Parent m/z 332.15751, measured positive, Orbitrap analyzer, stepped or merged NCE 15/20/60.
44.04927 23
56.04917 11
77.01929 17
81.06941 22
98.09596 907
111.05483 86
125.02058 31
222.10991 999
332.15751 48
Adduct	[M+H]+
Formula	C15H20F3N3O2
Smiles	N1(C(=O)CCC(F)(F)F)CCC(COc2ccc(C)nn2)CC1
